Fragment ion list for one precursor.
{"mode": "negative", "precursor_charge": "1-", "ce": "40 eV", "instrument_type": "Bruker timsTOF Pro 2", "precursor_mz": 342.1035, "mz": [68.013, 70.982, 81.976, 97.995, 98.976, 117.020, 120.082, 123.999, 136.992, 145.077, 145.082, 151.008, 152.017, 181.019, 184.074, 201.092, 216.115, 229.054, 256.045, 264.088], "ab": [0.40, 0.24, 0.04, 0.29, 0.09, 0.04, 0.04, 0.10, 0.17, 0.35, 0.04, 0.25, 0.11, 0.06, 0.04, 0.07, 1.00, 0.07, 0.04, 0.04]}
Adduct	[M-H]-
Formula	C16H17N5O2S
Smiles	CCc1ccccc1NC(=O)CN(C)c1nnc(-c2ccon2)s1
